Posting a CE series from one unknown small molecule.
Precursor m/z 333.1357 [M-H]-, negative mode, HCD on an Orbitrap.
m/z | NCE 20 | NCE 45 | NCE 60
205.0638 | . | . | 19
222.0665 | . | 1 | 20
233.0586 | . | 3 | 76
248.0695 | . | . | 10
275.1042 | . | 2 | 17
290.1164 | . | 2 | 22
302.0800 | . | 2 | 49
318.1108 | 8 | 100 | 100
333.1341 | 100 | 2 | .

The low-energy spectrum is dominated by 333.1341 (C19H17N4O2-), the high-energy spectrum by 318.1108 (C18H14N4O2-).
What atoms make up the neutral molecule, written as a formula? C19H18N4O2. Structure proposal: c1(OC)ccc(-c2nc3ccc(C4=NNC(=O)CC4C)cc3[nH]2)cc1. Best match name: pimobendan.
